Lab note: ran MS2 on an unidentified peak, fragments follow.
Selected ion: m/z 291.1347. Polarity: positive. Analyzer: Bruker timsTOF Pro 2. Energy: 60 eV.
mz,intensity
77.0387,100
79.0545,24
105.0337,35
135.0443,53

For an [M+H]+ ion, the uncharged species has mass 291.1347 - 1.0073 = 290.1274 Da.
Within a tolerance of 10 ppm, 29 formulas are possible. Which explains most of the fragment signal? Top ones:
C8H18N8O2S +0.3 ppm, 100%
C15H18N2O4 +2.6 ppm, 100%
C15H19ClN4 -8.3 ppm, 100%
Fragment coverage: C15H18N2O4 equals C15H19ClN4. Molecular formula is C15H18N2O4 (+2.6 ppm, RDBE 8).
Explaining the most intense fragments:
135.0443 C8H7O2+, loss of C7H12N2O2
105.0337 C7H5O+, loss of C8H14N2O3
79.0545 C6H7+, loss of C9H12N2O4
77.0387 C6H5+, loss of C9H14N2O4; phenyl
Verdict: CN1CCC(C(=O)NCc2cccc3c2OCO3)CC1=O (formula C15H18N2O4).
